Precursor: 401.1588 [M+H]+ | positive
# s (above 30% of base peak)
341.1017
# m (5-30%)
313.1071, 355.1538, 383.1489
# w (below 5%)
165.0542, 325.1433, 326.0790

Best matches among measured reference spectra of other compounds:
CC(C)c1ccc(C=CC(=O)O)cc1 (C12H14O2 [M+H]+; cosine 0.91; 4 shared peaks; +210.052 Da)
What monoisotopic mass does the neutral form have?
400.1522
Formula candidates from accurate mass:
C12H22F2N6O7 (-0.7 ppm), C22H24O7 (-1.7 ppm), C11H26ClN8O4P (+3.0 ppm), C19H24F3N2O2P (-3.1 ppm), C11H20F4N10S (-3.5 ppm); 73 CHNOPSFCl formulas within 5 ppm
Molecular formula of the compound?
C22H24O7
Class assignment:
Phenylpropanoids and polyketides > Tannins
Assign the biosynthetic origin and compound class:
Shikimates and Phenylpropanoids > Lignans > Dibenzocyclooctadienes lignans
2D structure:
COC1=C(OC)C(=O)C23C(=C1)CC(C)C2(C)C(O)c1cc2c(c(OC)c13)OCO2
What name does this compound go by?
Heteroclitin G
Most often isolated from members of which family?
Schisandraceae
MS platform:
Orbitrap ID-X
CE:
20% (normalized)
